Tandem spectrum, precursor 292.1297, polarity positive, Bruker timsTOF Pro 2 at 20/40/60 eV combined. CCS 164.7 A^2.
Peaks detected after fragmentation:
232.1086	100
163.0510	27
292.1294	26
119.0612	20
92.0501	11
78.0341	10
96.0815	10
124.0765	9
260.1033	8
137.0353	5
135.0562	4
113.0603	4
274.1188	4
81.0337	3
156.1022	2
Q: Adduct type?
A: [M+H]+
Q: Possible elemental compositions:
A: C9H20F3N3O2S (-1.4 ppm), C14H17N3O4 (+1.8 ppm), C17H16F3N (-3.6 ppm), C9H17F4N3O3 (+6.2 ppm), C14H17F4NO (-7.6 ppm); 24 CHNOPSFCl formulas within 10 ppm
Q: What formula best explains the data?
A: C14H17N3O4
Q: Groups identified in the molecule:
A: ester; methoxy; secondary amine; pyridine
Q: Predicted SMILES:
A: COC(=O)C1(NCCn2c(=O)oc3cccnc32)CCC1
